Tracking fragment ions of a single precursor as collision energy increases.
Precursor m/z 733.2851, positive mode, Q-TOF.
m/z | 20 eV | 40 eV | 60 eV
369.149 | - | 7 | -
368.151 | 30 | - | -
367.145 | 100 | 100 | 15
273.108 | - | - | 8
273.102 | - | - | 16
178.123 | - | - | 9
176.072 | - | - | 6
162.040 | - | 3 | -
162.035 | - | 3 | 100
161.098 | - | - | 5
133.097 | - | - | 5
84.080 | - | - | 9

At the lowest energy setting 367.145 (C21H20FN2O3+) is the base peak; at the highest, 162.035 (C9H5FNO+) is.
Adduct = [2M+H]+
Fragments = 367.145 C21H20FN2O3+; 273.102 C18H13N2O+; 162.035 C9H5FNO+
Formula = C21H19FN2O3
Smiles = O=C(c1cc(-c2cccc(F)c2)no1)N1CCC(c2ccc(O)cc2)CC1
Name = 4-{1-[3-(3-fluorophenyl)-1,2-oxazole-5-carbonyl]piperidin-4-yl}phenol
